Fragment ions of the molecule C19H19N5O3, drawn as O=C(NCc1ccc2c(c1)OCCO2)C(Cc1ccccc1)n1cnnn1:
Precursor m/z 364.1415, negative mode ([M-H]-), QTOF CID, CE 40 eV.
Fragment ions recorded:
69.0206:49 96.0202:100 103.0552:5 131.0499:5 134.0249:12 135.0324:12 135.0457:6 143.0623:3 163.0279:7 189.0685:5 245.0810:41 266.0819:3 294.1164:2
Ion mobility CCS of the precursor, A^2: 188.6
